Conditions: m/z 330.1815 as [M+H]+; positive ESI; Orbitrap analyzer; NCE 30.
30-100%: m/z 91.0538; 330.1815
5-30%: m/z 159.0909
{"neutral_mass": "329.1739", "candidate_formulas": "C18H23N3O3 (+0.9 ppm), C13H26F3N3OS (-2.0 ppm), C10H27N5O5S (+2.8 ppm), C14H27F3NO2P (+3.3 ppm), C15H30ClF2NS (-4.0 ppm); 18 CHNOPSFCl formulas within 5 ppm", "formula": "C18H23N3O3", "groups": "amide, alcohol, benzene ring, imidazole", "smiles": "O=C(COCc1ccccc1)NC1CC(Cn2ccnc2)CC1O"}
